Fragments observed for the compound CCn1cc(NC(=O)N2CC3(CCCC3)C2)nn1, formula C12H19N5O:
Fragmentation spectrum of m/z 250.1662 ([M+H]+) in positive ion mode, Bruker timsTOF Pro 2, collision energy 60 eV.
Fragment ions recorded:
111.031 999
67.055 96
69.009 62
77.039 60
95.086 56
139.062 55
79.055 42
91.055 36
